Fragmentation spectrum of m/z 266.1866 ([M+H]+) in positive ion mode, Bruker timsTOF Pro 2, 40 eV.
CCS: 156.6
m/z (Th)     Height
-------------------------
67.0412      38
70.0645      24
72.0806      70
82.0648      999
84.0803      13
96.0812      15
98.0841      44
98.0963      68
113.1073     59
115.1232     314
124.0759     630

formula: C14H23N3O2
precursor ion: C14H24N3O2+
fragments: 124.0759 C7H10NO+, 115.1232 C6H15N2+, 98.0963 C6H12N+, 82.0648 C5H8N+, 72.0806 C4H10N+
smiles: Cc1noc(C)c1C(C)C(=O)N1CCN(C)CC1C
